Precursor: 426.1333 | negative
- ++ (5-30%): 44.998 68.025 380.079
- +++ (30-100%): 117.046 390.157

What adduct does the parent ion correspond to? [M+Cl]-
Calc. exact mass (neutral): 391.1644
Formulas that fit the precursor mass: C13H22F5N5O3 (-1.0 ppm), C21H21N5O3 (-1.4 ppm), C11H30N5O6PS (-3.9 ppm), C19H20F3N5O (+4.9 ppm); 50 CHNOPSFCl formulas within 5 ppm
Best-fit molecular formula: C21H21N5O3
Identify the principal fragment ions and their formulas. 390.157 C21H20N5O3-, 117.046 C7H5N2-, 68.025 C2H2N3-
In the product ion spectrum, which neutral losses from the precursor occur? ClH (hydrogen chloride) to 390.157
Groups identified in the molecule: amide, benzene ring, morpholine
Give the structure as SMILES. Cc1c(NC(=O)c2ccc(-n3cnnc3)cc2)cccc1C(=O)N1CCOCC1
Instrument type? Orbitrap ID-X
CE: NCE 15/20/60 merged
